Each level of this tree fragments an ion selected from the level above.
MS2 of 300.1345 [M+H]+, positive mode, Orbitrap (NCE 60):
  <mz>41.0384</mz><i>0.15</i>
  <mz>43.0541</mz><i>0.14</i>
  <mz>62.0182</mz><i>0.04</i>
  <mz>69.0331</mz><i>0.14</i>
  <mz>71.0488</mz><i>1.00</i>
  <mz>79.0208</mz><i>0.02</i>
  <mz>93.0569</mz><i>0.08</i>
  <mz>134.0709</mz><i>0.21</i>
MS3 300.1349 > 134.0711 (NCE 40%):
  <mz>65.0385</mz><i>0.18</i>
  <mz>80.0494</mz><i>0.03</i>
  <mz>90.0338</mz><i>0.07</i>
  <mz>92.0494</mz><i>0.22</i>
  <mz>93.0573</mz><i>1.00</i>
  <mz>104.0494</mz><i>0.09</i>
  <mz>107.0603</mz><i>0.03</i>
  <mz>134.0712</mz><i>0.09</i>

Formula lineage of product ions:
C16H18N3O3+ -(C9H10O3)-> C7H8N3+
Elemental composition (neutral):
C16H17N3O3
Please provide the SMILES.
O=C(Nc1cccc(-c2noc(C3CCCO3)n2)c1)C1CC1
